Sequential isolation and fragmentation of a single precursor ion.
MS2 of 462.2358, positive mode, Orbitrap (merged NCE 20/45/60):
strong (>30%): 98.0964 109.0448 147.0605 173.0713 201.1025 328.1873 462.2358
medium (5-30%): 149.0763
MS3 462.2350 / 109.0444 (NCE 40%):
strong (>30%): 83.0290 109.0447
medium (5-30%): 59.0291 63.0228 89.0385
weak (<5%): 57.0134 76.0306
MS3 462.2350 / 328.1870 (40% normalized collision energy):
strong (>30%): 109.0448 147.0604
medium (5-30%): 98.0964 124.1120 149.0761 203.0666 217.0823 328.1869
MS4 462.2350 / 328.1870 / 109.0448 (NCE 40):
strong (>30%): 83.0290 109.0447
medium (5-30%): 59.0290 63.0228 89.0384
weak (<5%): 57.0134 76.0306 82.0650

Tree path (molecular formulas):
C28H30F2N3O+, minus C21H24FN3O gives C7H6F+
C28H30F2N3O+, minus C7H6N2O gives C21H24F2N+, minus C14H18FN gives C7H6F+
1. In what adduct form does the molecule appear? [M+H]+
2. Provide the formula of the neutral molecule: C28H29F2N3O
3. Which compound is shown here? pimozide
4. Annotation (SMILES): O=c1[nH]c2ccccc2n1C1CCN(CCCC(c2ccc(F)cc2)c2ccc(F)cc2)CC1
